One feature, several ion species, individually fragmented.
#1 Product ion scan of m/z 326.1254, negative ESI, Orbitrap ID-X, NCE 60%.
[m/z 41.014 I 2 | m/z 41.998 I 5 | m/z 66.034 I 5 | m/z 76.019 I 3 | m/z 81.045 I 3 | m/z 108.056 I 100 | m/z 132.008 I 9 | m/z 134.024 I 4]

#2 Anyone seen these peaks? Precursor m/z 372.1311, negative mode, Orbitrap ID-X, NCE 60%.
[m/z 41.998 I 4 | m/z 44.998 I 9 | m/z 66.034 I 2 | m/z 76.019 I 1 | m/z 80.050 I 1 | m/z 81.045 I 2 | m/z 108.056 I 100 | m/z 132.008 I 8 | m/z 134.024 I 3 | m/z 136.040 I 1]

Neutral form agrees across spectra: 327.1327 from 326.1254 as [M-H]-; 327.1329 from 372.1311 as [M+HCOO]-.
Q: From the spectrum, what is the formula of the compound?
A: C16H17N5O3
Q: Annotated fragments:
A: from the [M-H]- precursor, 81.045 C4H5N2-, 66.034 C4H4N-, 41.998 CNO-
Q: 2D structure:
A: O=C(Nc1ccc2c(c1)OCO2)N1CC(n2cc(C3CC3)nn2)C1
